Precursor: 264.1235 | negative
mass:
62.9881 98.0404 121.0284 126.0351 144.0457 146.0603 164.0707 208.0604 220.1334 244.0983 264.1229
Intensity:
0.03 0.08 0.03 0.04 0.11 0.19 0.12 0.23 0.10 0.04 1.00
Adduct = [M-H]-
Formula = C14H19NO4
Fragments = 208.0604 C10H10NO4-, 164.0707 C9H10NO2-, 146.0603 C9H8NO-
Smiles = CC(NC(=O)OC(C)(C)C)c1ccc(C(=O)O)cc1
Instrument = Orbitrap ID-X
Collision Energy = NCE 20
